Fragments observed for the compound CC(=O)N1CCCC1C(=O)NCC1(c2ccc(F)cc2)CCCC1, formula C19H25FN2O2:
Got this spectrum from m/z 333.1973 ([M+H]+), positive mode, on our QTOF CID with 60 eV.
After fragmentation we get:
{"peakList": [[70.066, 100, "C4H8N+"], [83.029, 3], [109.045, 22, "C7H6F+"], [112.076, 10, "C6H10NO+"]]}
